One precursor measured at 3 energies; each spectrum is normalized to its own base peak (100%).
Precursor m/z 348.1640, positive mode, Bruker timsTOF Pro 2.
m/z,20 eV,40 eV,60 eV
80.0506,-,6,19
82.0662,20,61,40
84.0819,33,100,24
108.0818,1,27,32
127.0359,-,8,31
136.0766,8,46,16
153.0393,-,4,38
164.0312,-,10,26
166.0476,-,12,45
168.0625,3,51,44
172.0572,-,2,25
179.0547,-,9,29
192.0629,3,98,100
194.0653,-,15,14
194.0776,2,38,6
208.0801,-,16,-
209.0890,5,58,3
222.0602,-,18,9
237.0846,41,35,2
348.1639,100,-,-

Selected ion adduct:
[M+H]+
Peak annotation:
166.0476 C9H6F2N+; 164.0312 C9H4F2N+; 153.0393 C8H5F2N+; 127.0359 C7H5F2+; 84.0819 C5H10N+; 82.0662 C5H8N+
Proposed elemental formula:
C17H19F2N5O
Structure, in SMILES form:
Cc1c(C(=O)N2CCc3c(F)cc(F)cc32)nnn1C1CCNCC1
